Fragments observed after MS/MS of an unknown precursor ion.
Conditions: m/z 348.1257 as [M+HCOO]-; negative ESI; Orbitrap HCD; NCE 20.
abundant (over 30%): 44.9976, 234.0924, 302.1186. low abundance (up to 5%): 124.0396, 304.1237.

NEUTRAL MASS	303.1271
PRECURSOR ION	C18H19FNO5-
FRAGMENTS	302.1186 C17H17FNO3-
NEUTRAL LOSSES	CH2O2 (formic acid from the adduct) to 302.1186
FORMULA	C17H18FNO3
SMILES	O=C(Cc1ccc(F)cc1)NCC(O)(c1ccco1)C1CC1
